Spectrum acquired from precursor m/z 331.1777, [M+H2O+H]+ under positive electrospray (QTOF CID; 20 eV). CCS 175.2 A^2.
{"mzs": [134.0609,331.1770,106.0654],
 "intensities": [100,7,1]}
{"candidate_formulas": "C14H29FO2S2 (+1.8 ppm), C17H20N4O2 (+3.9 ppm), C9H25ClN8S (-4.1 ppm), C9H24N6O4S (+6.0 ppm), C12H21ClN8 (+6.7 ppm); 30 CHNOPSFCl formulas within 10 ppm", "formula": "C17H20N4O2", "precursor_ion": "C17H23N4O3+", "name": "N-[2-(1H-imidazol-2-yl)ethyl]-3-(2-oxo-1,2,3,4-tetrahydroquinolin-3-yl)propanamide", "smiles": "O=C(CCC1Cc2ccccc2NC1=O)NCCc1ncc[nH]1"}
